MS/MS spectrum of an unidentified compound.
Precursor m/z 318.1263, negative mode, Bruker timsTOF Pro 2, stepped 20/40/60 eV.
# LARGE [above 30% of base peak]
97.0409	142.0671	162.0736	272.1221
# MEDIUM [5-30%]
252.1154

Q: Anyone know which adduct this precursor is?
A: [M+HCOO]-
Q: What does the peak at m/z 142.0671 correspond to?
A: C7H9FNO-
Q: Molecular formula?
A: C12H17F2N3O2
Q: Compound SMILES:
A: Cc1noc(CCNC(=O)C2CCC(F)(F)CC2)n1
